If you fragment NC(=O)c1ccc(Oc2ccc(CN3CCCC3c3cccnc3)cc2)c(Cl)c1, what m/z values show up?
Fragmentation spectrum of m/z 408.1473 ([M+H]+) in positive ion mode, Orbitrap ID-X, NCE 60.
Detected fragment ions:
+++ >30%	260.0479
++ 5-30%	80.0493,92.0493,134.0963,154.0777,182.0729,189.0468
+ <5%	106.0648,118.0650,153.0698,215.0263,217.0419
